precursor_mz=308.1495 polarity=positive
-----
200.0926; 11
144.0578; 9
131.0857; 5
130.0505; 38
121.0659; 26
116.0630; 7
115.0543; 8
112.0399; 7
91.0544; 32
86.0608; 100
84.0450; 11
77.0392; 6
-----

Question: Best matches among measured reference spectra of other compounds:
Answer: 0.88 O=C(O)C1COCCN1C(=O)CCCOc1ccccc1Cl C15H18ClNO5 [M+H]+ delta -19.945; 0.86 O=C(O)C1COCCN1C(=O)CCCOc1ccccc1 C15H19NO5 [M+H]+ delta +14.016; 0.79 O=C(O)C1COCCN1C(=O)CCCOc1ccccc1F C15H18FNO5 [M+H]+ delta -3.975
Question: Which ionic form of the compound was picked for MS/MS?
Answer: [M+H]+
Question: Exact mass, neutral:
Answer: 307.1420
Question: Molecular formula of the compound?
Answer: C16H21NO5
Question: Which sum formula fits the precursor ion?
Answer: C16H22NO5+
Question: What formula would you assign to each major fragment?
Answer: 130.0505 C5H8NO3+; 91.0544 C7H7+; 86.0608 C4H8NO+
Question: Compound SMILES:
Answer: Cc1ccccc1OCCCC(=O)N1CCOCC1C(=O)O
Question: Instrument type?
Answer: Bruker timsTOF Pro 2
Question: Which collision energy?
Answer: 60 eV
Question: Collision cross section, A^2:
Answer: 172.9
